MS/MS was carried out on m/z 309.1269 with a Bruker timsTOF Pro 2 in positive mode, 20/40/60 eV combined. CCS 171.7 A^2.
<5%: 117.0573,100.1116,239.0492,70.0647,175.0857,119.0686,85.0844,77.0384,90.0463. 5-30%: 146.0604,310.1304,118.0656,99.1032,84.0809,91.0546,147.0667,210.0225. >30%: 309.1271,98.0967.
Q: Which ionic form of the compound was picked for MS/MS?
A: [M+H]+
Q: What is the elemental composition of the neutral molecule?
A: C15H20N2O3S
Q: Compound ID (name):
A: 7-[(4-methylpiperidin-1-yl)sulfonyl]-1,2,3,4-tetrahydroisoquinolin-1-one
Q: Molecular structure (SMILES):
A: C1CC(C)CCN1S(=O)(=O)c1ccc2c(c1)C(=O)NCC2
